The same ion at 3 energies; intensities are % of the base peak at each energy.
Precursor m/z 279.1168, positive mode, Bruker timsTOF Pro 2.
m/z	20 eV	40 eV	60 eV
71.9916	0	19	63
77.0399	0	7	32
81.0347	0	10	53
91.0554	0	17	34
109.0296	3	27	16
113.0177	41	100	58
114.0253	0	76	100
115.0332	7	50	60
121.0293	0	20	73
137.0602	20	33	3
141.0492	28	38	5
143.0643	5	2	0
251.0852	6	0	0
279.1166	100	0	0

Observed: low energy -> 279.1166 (C14H19N2O2S+) base peak; high energy -> 114.0253 (C4H6N2S+) base peak.
{"adduct": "[M+H]+", "fragments": "141.0492 C6H9N2S+; 137.0602 C8H9O2+; 121.0293 C7H5O2+; 115.0332 C4H7N2S+; 114.0253 C4H6N2S+; 113.0177 C4H5N2S+; 109.0296 C6H5O2+; 91.0554 C7H7+", "formula": "C14H18N2O2S", "smiles": "CCOc1ccccc1OCCSc1nccn1C", "name": "2-{[2-(2-ethoxyphenoxy)ethyl]sulfanyl}-1-methyl-1H-imidazole"}
